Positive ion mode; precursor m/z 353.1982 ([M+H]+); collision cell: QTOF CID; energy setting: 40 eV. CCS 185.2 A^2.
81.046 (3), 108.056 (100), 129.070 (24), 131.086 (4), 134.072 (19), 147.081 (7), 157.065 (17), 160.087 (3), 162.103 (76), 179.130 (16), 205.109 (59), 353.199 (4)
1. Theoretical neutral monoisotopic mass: 352.1899
2. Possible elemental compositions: C14H30Cl2N6 (+0.1 ppm), C20H24N4O2 (+2.8 ppm), C16H29FO7 (+3.4 ppm), C14H26F2N4O4 (-3.7 ppm); 39 CHNOPSFCl formulas within 10 ppm
3. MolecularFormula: C20H24N4O2
4. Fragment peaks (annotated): 205.109 C10H13N4O+, 162.103 C9H12N3+, 134.072 C7H8N3+, 129.070 C10H9+, 108.056 C5H6N3+
5. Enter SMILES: N1(c2cccnn2)CCC(NC(=O)C2(O)CCc3ccccc3C2)CC1
